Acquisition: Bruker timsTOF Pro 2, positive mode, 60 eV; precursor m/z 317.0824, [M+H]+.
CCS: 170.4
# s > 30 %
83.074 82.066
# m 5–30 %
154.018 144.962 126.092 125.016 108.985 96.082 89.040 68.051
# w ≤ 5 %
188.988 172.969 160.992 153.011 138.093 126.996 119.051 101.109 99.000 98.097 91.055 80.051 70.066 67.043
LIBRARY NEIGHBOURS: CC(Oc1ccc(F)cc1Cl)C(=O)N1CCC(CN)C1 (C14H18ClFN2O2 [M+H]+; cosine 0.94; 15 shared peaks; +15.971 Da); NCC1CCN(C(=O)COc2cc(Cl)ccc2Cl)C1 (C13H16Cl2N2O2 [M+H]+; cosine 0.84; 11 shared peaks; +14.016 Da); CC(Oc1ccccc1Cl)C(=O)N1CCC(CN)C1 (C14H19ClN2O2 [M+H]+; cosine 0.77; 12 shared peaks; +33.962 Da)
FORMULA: C14H18Cl2N2O2
PRECURSOR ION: C14H19Cl2N2O2+
FRAGMENTS: 144.962 C6H3Cl2+; 126.092 C7H12NO+; 125.016 C7H6Cl+; 108.985 C6H2Cl+; 96.082 C6H10N+; 83.074 C5H9N+; 82.066 C5H8N+; 68.051 C4H6N+
SMILES: CC(Oc1ccc(Cl)cc1Cl)C(=O)N1CCC(CN)C1
